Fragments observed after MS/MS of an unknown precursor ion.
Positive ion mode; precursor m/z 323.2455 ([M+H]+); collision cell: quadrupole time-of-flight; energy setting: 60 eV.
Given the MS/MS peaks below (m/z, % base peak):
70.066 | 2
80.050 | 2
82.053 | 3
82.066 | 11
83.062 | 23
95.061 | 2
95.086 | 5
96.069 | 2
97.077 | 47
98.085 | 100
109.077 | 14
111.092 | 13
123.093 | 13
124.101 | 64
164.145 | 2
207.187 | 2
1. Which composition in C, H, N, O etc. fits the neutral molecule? C17H30N4O2
2. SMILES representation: c1(C2CN(CC(OC)C3CCCCC3)CCN2C)nc(C)no1
